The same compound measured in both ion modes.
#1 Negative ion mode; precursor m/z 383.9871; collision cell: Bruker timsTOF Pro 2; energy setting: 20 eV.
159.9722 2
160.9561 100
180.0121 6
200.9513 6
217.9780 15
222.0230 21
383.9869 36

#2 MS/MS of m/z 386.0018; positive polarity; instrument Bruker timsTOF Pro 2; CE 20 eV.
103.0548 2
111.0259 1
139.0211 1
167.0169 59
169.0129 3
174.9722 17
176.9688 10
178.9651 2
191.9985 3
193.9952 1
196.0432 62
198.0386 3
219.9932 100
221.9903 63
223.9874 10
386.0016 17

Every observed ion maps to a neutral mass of 384.9944 from 383.9871 as [M-H]-; 384.9945 from 386.0018 as [M+H]+.
Q: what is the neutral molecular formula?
C16H13Cl2NO4S
Main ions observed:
from the [M+H]+ precursor, 219.9932 C8H8Cl2NO2+; 196.0432 C9H10NO2S+; 191.9985 C7H8Cl2NO+; 174.9722 C7H5Cl2O+; 167.0169 C8H7O2S+
Propose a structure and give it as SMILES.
O=C(COc1ccc(Cl)cc1Cl)NC1CS(=O)(=O)c2ccccc21
